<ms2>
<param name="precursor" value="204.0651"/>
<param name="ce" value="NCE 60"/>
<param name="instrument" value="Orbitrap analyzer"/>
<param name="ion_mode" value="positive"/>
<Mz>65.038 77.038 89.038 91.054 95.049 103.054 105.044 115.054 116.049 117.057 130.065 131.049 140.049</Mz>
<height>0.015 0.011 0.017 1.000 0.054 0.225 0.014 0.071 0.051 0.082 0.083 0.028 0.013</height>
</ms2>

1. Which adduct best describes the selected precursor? [M+H]+
2. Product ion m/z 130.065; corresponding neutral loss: C2H2O3
3. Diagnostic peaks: 91.054 = benzyl/tropylium
4. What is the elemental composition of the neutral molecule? C11H9NO3
5. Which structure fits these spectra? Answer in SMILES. O=C(O)c1ncc(Cc2ccccc2)o1
